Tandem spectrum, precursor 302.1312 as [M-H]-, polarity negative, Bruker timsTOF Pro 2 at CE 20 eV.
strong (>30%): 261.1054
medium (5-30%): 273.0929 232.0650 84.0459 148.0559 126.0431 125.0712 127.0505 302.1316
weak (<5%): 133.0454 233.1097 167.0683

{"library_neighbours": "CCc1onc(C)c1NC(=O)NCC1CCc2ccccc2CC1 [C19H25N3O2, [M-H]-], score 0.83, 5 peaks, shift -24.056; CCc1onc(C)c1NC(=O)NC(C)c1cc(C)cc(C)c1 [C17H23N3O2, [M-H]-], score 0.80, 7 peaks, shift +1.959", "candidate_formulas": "C16H18FN3O2 (+0.6 ppm), C17H22NO2P (-1.1 ppm), C11H21F4N3S (-2.5 ppm), C9H15F2N9O (+5.7 ppm); 28 CHNOPSFCl formulas within 10 ppm", "formula": "C16H18FN3O2", "precursor_ion": "C16H17FN3O2-", "fragments": "273.0929 C14H12FN3O2-, 261.1054 C14H14FN2O2-, 232.0650 C12H9FN2O2-, 148.0559 C9H7FN-, 84.0459 C4H6NO-", "name": "3-(5-ethyl-3-methyl-1,2-oxazol-4-yl)-1-(5-fluoro-2,3-dihydro-1H-inden-1-yl)urea", "smiles": "CCc1onc(C)c1NC(=O)NC1CCc2cc(F)ccc21"}
